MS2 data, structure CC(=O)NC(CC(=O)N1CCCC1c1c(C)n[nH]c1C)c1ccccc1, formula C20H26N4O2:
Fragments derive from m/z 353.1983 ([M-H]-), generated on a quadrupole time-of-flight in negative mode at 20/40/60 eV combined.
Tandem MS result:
mass, int
131.0614, 10
134.0844, 4
146.0613, 15
147.0928, 29
205.0989, 57
206.1302, 24
294.1620, 41
353.1989, 100
Collision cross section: 184.3
